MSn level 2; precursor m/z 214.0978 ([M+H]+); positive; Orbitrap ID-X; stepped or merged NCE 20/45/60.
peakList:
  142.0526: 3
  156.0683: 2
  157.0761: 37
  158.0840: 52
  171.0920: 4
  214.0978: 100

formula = C12H11N3O
smiles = O=C1NCCc2[nH]c(-c3ccncc3)cc21
